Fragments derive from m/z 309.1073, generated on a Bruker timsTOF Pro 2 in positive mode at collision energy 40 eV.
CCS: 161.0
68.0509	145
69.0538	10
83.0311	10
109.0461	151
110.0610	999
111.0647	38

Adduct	[M+H]+
Formula	C15H17FN2O2S
Precursor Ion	C15H18FN2O2S+
Smiles	Cc1noc(C)c1CSCC(=O)NCc1ccc(F)cc1
Name	2-{[(3,5-dimethyl-1,2-oxazol-4-yl)methyl]sulfanyl}-N-[(4-fluorophenyl)methyl]acetamide
